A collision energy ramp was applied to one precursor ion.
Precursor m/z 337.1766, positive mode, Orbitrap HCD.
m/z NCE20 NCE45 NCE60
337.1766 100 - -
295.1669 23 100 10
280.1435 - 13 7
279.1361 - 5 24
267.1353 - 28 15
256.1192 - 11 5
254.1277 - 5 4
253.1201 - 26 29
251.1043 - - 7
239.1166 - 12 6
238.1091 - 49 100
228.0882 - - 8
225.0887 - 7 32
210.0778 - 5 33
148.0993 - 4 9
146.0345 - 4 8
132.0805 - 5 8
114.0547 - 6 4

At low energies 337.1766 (C18H21N6O+) dominates the spectrum; 238.1091 (C13H12N5+) does so at high energies.
{"adduct": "[M+H]+", "fragments": "295.1669 C16H19N6+; 279.1361 C15H15N6+; 267.1353 C14H15N6+; 253.1201 C13H13N6+; 238.1091 C13H12N5+; 210.0778 C11H8N5+", "formula": "C18H20N6O", "smiles": "CCn1cnc2c(Nc3ccc(N(C(C)=O)C4CC4)cc3)ncnc21"}
